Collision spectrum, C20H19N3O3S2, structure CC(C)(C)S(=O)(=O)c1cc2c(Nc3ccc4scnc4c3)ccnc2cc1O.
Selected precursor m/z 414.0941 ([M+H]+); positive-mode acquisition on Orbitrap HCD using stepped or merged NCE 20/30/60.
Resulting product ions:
strong (>30%): 340.0208 292.0537 414.0943
medium (5-30%): 263.0507 294.0151 358.0312 276.0588 312.0258 291.0458 264.0584 322.0102
weak (<5%): 262.0428 296.0310 323.0180 284.0307 278.0381
